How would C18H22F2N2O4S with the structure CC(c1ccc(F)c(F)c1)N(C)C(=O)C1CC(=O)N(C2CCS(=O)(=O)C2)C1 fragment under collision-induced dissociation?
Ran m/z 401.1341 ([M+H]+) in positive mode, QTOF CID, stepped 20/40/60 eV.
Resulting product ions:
strong (>30%): 141.0515 [C8H7F2+] 148.0432 [C5H10NO2S+] 261.0911 401.1344 [C18H23F2N2O4S+]
medium (5-30%): 101.0389 [C8H5+] 114.0557 [C5H8NO2+] 121.0454
weak (<5%): 91.0545 [C7H7+] 115.0361 [C6H5F2+] 138.0918 [C8H12NO+] 139.0359 [C8H5F2+] 254.0989 [C13H14F2NO2+]
CCS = 190.8
